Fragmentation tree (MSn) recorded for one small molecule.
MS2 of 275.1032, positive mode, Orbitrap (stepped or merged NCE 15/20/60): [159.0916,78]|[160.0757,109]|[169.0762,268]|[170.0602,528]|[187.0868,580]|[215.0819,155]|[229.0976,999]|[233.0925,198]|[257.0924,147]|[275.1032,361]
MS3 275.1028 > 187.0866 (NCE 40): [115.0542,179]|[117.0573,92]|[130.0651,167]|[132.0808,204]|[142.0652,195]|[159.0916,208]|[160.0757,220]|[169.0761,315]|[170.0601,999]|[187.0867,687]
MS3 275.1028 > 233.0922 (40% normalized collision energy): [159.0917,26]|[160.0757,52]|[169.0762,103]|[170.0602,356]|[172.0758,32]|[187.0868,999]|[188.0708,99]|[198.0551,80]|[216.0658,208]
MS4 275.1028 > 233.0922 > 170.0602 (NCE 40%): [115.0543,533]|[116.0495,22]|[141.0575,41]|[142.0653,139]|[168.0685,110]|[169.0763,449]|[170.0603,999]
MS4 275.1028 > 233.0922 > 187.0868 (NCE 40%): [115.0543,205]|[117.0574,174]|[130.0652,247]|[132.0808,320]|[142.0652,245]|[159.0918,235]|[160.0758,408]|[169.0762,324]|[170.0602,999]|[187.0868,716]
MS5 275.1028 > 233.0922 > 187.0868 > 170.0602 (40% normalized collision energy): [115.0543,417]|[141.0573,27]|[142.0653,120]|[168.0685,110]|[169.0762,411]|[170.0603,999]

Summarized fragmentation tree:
C14H15N2O4+ -(C3H4O3)-> C11H11N2O+
C14H15N2O4+ -(C2H2O)-> C12H13N2O3+ -(CH5NO2)-> C11H8NO+
C14H15N2O4+ -(C2H2O)-> C12H13N2O3+ -(CH2O2)-> C11H11N2O+ -(H3N)-> C11H8NO+
Adduct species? [M+H]+
MolecularFormula: C14H14N2O4
What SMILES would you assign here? CC(=O)NC(Cc1c[nH]c2ccccc(=O)c12)C(=O)O
